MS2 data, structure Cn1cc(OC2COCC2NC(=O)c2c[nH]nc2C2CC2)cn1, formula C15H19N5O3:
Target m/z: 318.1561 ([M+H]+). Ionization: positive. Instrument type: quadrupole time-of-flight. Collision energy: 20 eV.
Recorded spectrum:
major [above 30% of base peak]: 135.056 [C7H7N2O+]
moderate [5-30%]: 107.061 [C6H7N2+] / 184.109 [C8H14N3O2+] / 318.157 [C15H20N5O3+]
minor [below 5%]: 167.083 [C8H11N2O2+]
Collision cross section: 168.3
